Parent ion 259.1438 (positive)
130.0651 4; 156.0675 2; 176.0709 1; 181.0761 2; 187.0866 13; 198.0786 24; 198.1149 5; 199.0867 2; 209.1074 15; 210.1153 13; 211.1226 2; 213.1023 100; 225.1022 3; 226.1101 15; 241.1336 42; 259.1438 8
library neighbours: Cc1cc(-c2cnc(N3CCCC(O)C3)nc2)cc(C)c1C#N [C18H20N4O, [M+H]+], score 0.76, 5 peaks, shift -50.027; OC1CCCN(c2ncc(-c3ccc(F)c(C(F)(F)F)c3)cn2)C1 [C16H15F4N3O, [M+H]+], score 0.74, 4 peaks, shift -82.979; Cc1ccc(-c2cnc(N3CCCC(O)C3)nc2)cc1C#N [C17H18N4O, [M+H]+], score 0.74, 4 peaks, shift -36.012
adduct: [M+H]+
neutral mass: 258.1368
candidate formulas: C15H18N2O2 (-1.2 ppm), C7H20ClFN6O (-2.3 ppm), C10H18F4N2O (+3.9 ppm), C8H15FN8O (+4.8 ppm); 9 CHNOPSFCl formulas within 5 ppm
formula: C15H18N2O2
fragments: 241.1336 C15H17N2O+; 226.1101 C14H14N2O+; 213.1023 C13H13N2O+; 210.1153 C14H14N2+; 209.1074 C14H13N2+; 198.1149 C13H14N2+; 198.0786 C12H10N2O+; 187.0866 C11H11N2O+
neutral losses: H2O (water) to 241.1336
rdbe: 8
smiles: COc1cccc2c(N3CCCC(O)C3)nccc12
name: (3S)-1-(5-methoxyisoquinolin-1-yl)piperidin-3-ol
instrument: Orbitrap ID-X
collision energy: NCE 45
